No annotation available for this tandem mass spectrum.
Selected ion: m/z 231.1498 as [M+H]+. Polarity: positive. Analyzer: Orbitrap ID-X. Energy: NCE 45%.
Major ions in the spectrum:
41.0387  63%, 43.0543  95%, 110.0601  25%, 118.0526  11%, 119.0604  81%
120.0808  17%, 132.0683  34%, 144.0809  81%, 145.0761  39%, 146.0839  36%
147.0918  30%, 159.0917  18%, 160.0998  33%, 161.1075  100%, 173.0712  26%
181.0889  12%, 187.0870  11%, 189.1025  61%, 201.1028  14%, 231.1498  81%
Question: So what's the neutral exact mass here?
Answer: 230.1419
Question: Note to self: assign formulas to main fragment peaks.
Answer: 161.1075 C10H13N2+, 144.0809 C10H10N+, 119.0604 C7H7N2+, 43.0543 C3H7+, 41.0387 C3H5+
Question: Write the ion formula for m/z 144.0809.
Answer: C10H10N+
Question: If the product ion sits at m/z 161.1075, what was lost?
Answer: C4H6O
Question: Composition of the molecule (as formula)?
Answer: C14H18N2O
Question: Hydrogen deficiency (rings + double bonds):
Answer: 7
Question: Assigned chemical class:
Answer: Pyrazolopyridines
Question: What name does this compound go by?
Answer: ibudilast
Question: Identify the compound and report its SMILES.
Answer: CC(C)C(=O)c1c(C(C)C)nn2ccccc12
